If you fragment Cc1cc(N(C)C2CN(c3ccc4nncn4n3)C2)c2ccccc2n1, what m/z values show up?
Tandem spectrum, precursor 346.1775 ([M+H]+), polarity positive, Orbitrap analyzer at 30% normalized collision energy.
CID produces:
# dominant (over 30%)
346.1772
# intermediate (5 to 30%)
197.1071
# minor (up to 5%)
163.0864
